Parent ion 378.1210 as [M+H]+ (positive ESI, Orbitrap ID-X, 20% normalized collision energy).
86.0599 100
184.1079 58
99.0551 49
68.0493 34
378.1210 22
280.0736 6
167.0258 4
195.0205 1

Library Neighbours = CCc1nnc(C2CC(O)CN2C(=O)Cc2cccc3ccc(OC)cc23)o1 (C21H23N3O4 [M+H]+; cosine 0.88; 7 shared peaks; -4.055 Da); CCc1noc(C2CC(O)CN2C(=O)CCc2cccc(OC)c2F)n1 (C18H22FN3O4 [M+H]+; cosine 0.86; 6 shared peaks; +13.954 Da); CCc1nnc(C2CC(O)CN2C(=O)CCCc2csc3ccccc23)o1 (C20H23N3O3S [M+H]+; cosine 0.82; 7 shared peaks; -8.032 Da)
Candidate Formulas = C12H12F5N9 (+0.4 ppm), C18H20ClN3O4 (-1.4 ppm), C19H21ClFN3S (+2.3 ppm), C13H17F2N5O6 (-2.6 ppm), C14H21FN3O6P (-3.9 ppm); 58 CHNOPSFCl formulas within 5 ppm
Formula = C18H20ClN3O4
Fragments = 280.0736 C14H15ClNO3+; 184.1079 C8H14N3O2+; 167.0258 C9H8ClO+; 99.0551 C4H7N2O+; 86.0599 C4H8NO+; 68.0493 C4H6N+
Smiles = C1(c2nnc(CC)o2)CC(O)CN1C(=O)C1COc2ccc(Cl)cc2C1
